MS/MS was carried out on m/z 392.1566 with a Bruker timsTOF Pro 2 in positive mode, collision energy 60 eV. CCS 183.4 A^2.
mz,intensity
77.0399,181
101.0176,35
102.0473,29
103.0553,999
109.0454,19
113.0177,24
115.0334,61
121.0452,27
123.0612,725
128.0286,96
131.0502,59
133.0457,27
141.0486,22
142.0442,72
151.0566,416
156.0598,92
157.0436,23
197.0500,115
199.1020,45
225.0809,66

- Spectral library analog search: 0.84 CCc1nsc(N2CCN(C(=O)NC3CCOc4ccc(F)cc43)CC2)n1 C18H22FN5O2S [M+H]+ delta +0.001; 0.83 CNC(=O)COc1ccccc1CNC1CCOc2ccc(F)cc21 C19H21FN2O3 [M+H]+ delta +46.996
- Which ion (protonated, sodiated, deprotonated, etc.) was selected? [M+H]+
- Formulas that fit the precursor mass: C12H28Cl2FN7S (+1.3 ppm), C19H28Cl2FNO2 (+3.1 ppm), C16H25NO10 (+3.8 ppm), C18H22FN5O2S (+3.8 ppm), C13H25N7O3S2 (+8.4 ppm); 109 CHNOPSFCl formulas within 10 ppm
- What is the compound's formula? C18H22FN5O2S
- Molecular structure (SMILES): Cc1nsc(N2CCCN(C(=O)NC3CCOc4c(F)cccc43)CC2)n1
